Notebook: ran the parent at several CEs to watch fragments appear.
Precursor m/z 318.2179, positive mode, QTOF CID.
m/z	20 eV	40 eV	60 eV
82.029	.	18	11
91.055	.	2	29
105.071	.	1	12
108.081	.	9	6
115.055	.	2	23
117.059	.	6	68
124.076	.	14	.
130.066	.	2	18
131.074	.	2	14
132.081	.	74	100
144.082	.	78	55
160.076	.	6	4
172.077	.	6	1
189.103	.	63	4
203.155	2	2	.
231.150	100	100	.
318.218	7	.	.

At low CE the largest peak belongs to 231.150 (C14H19N2O+); by high CE, 132.081 (C9H10N+) is largest.
ADDUCT	[M+H]+
FRAGMENTS	231.150 C14H19N2O+; 189.103 C11H13N2O+; 144.082 C10H10N+; 132.081 C9H10N+; 131.074 C9H9N+; 130.066 C9H8N+; 124.076 C7H10NO+; 117.059 C8H7N+
FORMULA	C18H27N3O2
NAME	3-({2-[(morpholin-4-yl)methyl]phenyl}amino)-1-(propan-2-yl)pyrrolidin-2-one
SMILES	CC(C)N1CCC(Nc2ccccc2CN2CCOCC2)C1=O
